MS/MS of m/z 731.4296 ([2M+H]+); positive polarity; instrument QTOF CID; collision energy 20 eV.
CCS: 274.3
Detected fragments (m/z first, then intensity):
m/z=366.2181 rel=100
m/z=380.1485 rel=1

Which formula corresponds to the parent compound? C22H27N3O2.
